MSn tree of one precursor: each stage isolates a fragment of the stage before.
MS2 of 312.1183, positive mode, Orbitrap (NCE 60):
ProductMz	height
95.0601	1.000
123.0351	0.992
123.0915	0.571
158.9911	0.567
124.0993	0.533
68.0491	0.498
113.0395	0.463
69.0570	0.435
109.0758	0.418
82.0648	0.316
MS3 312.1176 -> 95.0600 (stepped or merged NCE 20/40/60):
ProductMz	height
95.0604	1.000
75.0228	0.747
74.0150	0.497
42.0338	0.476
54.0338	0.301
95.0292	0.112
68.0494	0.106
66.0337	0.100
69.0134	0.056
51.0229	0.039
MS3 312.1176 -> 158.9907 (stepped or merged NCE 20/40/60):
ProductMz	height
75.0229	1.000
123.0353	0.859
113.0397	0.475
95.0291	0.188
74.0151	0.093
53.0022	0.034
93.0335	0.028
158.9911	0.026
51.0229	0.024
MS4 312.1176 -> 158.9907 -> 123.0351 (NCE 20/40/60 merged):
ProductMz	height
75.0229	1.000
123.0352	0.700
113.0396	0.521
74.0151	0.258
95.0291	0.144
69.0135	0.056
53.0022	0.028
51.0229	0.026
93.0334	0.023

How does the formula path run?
C14H19FN3O2S+ -(C9H12FNO2S)-> C5H7N2+
C14H19FN3O2S+ -(C8H15N3)-> C6H4FO2S+
adduct: [M+H]+
formula: C14H18FN3O2S
smiles: CCn1cc(CN(C)S(=O)(=O)c2ccc(F)cc2)c(C)n1
